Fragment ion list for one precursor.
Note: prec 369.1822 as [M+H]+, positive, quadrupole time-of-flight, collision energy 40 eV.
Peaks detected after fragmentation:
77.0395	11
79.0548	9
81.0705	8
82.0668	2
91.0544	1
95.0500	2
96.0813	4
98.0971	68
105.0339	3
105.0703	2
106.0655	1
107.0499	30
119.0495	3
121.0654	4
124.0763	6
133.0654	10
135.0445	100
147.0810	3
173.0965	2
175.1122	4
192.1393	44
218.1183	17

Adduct [M+H]+ -> M = 369.1822 - 1.0073 = 368.1749 Da
68 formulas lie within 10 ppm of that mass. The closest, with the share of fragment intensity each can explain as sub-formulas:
C18H25FN2O5 +0.5 ppm, 96%
C14H24N8O2S +1.7 ppm, 96%
C21H24N2O4 +3.6 ppm, 96%
Result: C21H24N2O4 (+3.6 ppm, RDBE 11). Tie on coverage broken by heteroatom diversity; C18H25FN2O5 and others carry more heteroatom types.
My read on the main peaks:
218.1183 C13H16NO2+, loss of C8H9NO2
192.1393 C12H18NO+, loss of C9H7NO3
135.0445 C8H7O2+, loss of C13H18N2O2
133.0654 C9H9O+, loss of C12H16N2O3
107.0499 C7H7O+, loss of C14H18N2O3
98.0971 C6H12N+, loss of C15H13NO4
77.0395 C6H5+, loss of C15H20N2O4; phenyl
Fragments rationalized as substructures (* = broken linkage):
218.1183 *C(=O)N1CCC(COc2ccccc2)CC1
192.1393 *N1CCC(COc2ccccc2)CC1
135.0445 *Cc1cccc2c1OCO2
107.0499 *COc1ccccc1
Identified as C(NC(=O)N1CCC(COc2ccccc2)CC1)c1cccc2c1OCO2 (molecular formula C21H24N2O4).
